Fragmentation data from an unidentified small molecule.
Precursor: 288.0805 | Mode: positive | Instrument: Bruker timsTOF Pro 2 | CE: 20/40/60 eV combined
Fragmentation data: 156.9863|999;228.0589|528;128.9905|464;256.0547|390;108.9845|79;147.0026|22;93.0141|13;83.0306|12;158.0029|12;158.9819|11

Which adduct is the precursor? [M+H]+
Q: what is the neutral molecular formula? C13H15ClFNO3
Structure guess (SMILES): COC(=O)C(C)(C)CNC(=O)c1cccc(F)c1Cl
